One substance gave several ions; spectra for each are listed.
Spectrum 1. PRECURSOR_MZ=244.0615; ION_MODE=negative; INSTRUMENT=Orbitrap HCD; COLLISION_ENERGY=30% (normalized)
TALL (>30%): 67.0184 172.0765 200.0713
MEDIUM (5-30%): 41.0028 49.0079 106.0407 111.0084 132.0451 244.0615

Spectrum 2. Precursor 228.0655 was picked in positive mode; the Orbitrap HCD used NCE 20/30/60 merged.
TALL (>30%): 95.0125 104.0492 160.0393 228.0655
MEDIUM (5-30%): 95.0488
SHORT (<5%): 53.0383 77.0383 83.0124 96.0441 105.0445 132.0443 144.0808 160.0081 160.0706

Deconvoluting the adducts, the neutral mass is 245.0688 from 244.0615 as [M-H]-; 245.0688 from 228.0655 as [M+H-H2O]+.
Q: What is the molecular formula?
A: C13H11NO4
Q: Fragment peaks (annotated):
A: from the [M+H-H2O]+ precursor, 160.0393 C9H6NO2+; 104.0492 C7H6N+; 95.0488 C6H7O+; 95.0125 C5H3O2+
Q: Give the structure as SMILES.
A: Cc1cccc(C(=O)O)c1NC(=O)c1ccco1
